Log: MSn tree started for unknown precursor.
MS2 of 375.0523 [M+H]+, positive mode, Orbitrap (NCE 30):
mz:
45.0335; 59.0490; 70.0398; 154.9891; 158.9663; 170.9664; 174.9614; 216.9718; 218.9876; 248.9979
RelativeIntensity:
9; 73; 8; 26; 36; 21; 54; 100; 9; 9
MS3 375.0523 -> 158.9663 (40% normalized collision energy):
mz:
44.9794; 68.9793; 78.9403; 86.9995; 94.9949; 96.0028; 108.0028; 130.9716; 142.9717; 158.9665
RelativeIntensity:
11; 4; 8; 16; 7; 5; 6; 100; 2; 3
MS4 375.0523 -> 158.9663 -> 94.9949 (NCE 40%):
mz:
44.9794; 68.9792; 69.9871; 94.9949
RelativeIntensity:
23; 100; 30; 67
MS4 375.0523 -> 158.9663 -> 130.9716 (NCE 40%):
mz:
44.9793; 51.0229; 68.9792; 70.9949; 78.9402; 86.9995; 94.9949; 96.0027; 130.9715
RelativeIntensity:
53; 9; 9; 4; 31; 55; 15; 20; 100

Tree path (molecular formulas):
C13H16ClN4O5S+ -(C7H12N4O4)-> C6H4ClOS+ -(CO)-> C5H4ClS+
Q: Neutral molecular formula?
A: C13H15ClN4O5S
Q: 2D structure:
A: COCCOc1ccc(Cl)cc1S(=O)(=O)NC(=O)Cn1cncn1
